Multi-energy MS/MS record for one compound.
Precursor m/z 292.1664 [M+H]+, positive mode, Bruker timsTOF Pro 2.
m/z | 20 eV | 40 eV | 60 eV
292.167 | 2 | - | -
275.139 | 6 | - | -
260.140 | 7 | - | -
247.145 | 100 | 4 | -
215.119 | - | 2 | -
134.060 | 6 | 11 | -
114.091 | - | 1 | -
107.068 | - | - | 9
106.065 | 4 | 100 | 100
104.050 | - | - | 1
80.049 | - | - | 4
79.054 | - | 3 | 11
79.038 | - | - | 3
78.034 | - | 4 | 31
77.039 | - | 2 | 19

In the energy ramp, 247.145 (C14H19N2O2+) starts as the base peak and 106.065 (C7H8N+) ends as it.
Q: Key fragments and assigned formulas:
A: 247.145 C14H19N2O2+; 134.060 C8H8NO+; 106.065 C7H8N+; 79.054 C6H7+; 78.034 C5H4N+; 77.039 C6H5+
Q: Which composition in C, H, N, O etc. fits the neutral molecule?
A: C15H21N3O3
Q: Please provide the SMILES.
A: CCc1cccnc1C(=O)N1CCCC1(COC)C(N)=O
